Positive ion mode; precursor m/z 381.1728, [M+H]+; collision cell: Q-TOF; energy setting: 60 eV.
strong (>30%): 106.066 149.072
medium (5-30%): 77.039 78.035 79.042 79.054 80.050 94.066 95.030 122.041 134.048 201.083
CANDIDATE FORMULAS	C14H21FN10S (0.0 ppm), C10H26F2N6O5S (+0.5 ppm), C21H21FN4O2 (+1.8 ppm), C16H29F5S2 (+6.4 ppm), C20H29ClN2OS (-8.9 ppm); 96 CHNOPSFCl formulas within 10 ppm
FORMULA	C21H21FN4O2
FRAGMENTS	134.048 C7H6N2O+; 106.066 C7H8N+; 95.030 C6H4F+; 80.050 C5H6N+; 79.054 C6H7+
GROUPS	amide, benzene ring, pyridine, pyrazole, aryl fluoride
SMILES	CC(NC(=O)C1CCOC1c1cnn(-c2ccccc2F)c1)c1cccnc1
